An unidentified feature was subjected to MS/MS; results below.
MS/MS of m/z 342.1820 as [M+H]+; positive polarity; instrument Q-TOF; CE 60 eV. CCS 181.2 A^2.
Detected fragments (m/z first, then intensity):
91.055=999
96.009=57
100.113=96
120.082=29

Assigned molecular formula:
C19H23N3O3
Key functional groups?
amide; benzene ring; piperidine; pyrimidine
Annotated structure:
C(=O)(Cn1c(=O)ccn(Cc2ccccc2)c1=O)N1CCC(C)CC1
